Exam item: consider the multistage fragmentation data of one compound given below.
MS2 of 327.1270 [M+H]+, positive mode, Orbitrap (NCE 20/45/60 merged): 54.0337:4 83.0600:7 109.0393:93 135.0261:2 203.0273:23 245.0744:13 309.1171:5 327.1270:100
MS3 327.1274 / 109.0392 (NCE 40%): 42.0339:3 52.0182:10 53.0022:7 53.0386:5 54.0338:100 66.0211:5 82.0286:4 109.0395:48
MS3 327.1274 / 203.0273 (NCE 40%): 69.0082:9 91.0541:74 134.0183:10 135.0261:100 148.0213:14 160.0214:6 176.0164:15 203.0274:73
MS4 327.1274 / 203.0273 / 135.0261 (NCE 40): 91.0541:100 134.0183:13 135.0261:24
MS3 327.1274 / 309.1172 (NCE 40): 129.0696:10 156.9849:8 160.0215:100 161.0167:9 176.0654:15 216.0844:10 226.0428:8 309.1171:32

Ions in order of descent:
C17H19N4OS+, minus C12H14N2S gives C5H5N2O+
C17H19N4OS+, minus C7H12N2 gives C10H7N2OS+
C17H19N4OS+, minus H2O gives C17H17N4S+
Question: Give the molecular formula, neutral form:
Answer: C17H18N4OS
Question: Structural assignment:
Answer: CC(C)c1ccc(-c2csc(NC(=O)c3ccnn3C)n2)cc1
